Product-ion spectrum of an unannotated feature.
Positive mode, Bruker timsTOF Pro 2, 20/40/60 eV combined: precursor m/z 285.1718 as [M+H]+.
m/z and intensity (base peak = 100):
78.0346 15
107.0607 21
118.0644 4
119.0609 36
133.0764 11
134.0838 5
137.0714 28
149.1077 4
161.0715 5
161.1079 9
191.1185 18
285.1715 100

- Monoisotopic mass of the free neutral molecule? 284.1637
- Assign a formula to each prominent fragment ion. 191.1185 C11H15N2O+; 137.0714 C7H9N2O+; 119.0609 C7H7N2+; 107.0607 C6H7N2+; 78.0346 C5H4N+
- Give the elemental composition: C16H20N4O
- 2D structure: COc1cccnc1N1CCC(CNc2ccccn2)C1
